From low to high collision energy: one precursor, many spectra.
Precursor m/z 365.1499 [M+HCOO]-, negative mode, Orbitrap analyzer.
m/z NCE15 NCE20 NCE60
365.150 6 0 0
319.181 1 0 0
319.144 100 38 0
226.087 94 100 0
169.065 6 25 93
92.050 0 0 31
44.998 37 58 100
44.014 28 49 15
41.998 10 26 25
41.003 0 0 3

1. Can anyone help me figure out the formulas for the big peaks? 319.144 C20H19N2O2-, 226.087 C14H12NO2-, 92.050 C6H6N-, 44.014 CH2NO-, 41.998 CNO-
2. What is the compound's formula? C20H20N2O2
3. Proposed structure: O=C(NCCC(O)c1cccc2ccccc12)Nc1ccccc1
